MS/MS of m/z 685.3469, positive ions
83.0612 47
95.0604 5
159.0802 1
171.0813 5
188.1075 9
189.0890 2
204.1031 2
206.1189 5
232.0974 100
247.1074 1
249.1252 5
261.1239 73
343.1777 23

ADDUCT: [2M+H]+
FORMULA: C18H22N4O3
GROUPS: carboxylic acid; urea; benzene ring; piperidine; pyrazole
SMILES: Cc1n[nH]cc1CNC(=O)N1CCC(c2ccccc2C(=O)O)CC1
NAME: 2-(1-{[(3-methyl-1H-pyrazol-4-yl)methyl]carbamoyl}piperidin-4-yl)benzoic acid
INSTRUMENT: Bruker timsTOF Pro 2
COLLISION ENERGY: 40 eV
CCS: 247.5
